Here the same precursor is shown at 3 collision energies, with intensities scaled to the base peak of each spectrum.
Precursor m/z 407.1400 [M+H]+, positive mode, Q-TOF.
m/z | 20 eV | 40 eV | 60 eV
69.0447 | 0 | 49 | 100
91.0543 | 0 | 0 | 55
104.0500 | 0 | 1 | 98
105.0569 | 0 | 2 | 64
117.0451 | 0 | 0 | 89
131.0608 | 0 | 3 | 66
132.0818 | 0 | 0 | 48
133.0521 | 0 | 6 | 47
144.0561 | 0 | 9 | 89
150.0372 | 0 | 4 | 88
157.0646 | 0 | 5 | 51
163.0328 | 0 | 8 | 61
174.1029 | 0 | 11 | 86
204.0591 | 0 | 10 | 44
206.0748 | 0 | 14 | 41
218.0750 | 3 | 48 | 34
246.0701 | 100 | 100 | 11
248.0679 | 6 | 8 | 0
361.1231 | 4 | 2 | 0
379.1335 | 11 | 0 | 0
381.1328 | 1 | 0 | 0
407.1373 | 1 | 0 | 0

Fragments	246.0701 C12H12N3OS+; 218.0750 C11H12N3S+; 206.0748 C10H12N3S+; 204.0591 C10H10N3S+; 174.1029 C10H12N3+; 150.0372 C8H8NS+; 105.0569 C7H7N+; 104.0500 C7H6N+
Formula	C19H18N8OS
Smiles	c1(NC(=O)CSc2nnc(C)n2-c2ccc(C)cc2)ccc(-n2cnnn2)cc1
